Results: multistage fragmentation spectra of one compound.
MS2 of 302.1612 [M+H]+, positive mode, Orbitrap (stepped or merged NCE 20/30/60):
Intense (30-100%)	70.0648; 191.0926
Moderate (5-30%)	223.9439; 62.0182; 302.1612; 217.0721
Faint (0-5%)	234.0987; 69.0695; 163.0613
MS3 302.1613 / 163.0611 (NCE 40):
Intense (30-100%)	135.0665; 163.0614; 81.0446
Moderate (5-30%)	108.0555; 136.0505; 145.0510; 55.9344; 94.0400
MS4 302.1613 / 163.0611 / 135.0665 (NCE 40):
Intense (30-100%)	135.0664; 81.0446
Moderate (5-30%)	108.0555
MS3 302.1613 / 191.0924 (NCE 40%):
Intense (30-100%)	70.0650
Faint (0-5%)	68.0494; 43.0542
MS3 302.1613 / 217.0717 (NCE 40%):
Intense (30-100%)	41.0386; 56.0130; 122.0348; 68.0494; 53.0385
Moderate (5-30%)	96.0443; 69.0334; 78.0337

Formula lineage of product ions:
C15H20N5O2+, minus C8H13NO gives C7H7N4O+, minus CO gives C6H7N4+
C15H20N5O2+, minus C6H9NO gives C9H11N4O+
C15H20N5O2+, minus C5H11N gives C10H9N4O2+
Q: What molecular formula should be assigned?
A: C15H19N5O2
Q: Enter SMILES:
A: c1cnc(OC2CCN(C(=O)NC3CCCC3)C2)c(C#N)n1
